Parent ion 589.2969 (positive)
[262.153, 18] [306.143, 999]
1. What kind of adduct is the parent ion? [2M+Na]+
2. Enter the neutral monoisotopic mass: 283.1532
3. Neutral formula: C13H21N3O4
4. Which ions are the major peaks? 306.143 C13H21N3NaO4+
5. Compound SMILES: C1(C)CC(C)CN(C(=O)Cn2nc(COC)oc2=O)C1
6. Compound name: 3-[2-(3,5-dimethylpiperidin-1-yl)-2-oxoethyl]-5-(methoxymethyl)-2,3-dihydro-1,3,4-oxadiazol-2-one
7. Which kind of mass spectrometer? Bruker timsTOF Pro 2
8. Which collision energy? 40 eV
9. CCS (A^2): 241.3
